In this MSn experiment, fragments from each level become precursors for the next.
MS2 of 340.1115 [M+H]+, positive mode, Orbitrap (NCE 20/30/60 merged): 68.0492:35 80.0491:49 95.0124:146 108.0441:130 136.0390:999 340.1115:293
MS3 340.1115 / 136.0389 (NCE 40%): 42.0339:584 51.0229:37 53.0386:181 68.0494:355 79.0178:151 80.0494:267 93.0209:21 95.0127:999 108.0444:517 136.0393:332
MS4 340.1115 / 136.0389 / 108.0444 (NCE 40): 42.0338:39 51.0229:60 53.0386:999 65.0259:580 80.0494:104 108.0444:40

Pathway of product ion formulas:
C18H18N3O2S+, minus C11H12N2S gives C7H6NO2+, minus CO gives C6H6NO+
{"formula": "C18H17N3O2S", "smiles": "Cc1ccc(-c2nc(NC(=O)c3ccc(=O)n(C)c3)sc2C)cc1"}
